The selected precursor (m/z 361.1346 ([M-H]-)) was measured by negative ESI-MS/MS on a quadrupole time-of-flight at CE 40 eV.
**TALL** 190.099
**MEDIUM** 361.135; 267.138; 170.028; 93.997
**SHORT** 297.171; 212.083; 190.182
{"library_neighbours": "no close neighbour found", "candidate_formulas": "C14H23FN4O4S (-1.5 ppm), C17H22N4O3S (+1.7 ppm), C16H27ClN2O3S (-3.4 ppm), C13H22N4O8 (-5.2 ppm), C17H27FO3S2 (+9.1 ppm); 92 CHNOPSFCl formulas within 10 ppm", "formula": "C17H22N4O3S", "precursor_ion": "C17H21N4O3S-", "smiles": "CNS(=O)(=O)c1cccc(C(=O)Nc2cc(C3CCCCC3)[nH]n2)c1"}
